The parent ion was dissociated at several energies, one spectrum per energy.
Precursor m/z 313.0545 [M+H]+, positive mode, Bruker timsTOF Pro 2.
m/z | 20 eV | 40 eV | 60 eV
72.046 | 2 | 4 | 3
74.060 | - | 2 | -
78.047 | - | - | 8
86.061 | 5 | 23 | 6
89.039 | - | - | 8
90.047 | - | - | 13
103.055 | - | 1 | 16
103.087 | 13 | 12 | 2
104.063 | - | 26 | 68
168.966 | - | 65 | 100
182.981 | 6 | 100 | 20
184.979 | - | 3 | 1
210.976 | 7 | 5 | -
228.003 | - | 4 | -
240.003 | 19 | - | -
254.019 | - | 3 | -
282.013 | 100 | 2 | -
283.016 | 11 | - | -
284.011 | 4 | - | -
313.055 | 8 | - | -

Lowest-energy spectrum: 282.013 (C12H13BrNO2+) on top. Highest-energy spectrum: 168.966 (C7H6Br+) on top.
{"fragments": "282.013 C12H13BrNO2+; 240.003 C10H11BrNO+; 182.981 C8H8Br+; 168.966 C7H6Br+; 104.063 C8H8+; 103.087 C4H11N2O+; 103.055 C8H7+; 90.047 C7H6+", "formula": "C13H17BrN2O2", "smiles": "CNC(=O)CCNC(=O)CCc1ccc(Br)cc1"}
